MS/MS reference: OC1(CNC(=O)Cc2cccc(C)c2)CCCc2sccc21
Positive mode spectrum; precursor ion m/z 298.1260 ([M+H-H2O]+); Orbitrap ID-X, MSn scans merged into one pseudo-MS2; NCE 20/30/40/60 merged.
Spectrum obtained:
51.0229 4 C4H3+
63.0229 2
65.0385 3 C5H5+
77.0385 2 C6H5+
79.0541 6 C6H7+
89.0385 5 C7H5+
90.0463 3 C7H6+
95.0490 4
97.0105 4 C5H5S+
103.0541 3 C8H7+
105.0697 67 C8H9+
115.0541 22 C9H7+
116.0619 4 C9H8+
134.0184 21 C8H6S+
149.0418 86 C9H9S+
150.0913 4 C9H12NO+
166.0685 100 C9H12NS+
298.1263 47 C18H20NOS+
